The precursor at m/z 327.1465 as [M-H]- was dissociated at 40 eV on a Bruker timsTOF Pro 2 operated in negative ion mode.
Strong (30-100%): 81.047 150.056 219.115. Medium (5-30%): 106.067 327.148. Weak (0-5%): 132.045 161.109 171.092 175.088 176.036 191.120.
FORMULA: C17H20N4O3
SMILES: C1CN(C(=O)c2cc(NC(=O)c3c[nH]c(C)n3)ccc2C)CCO1
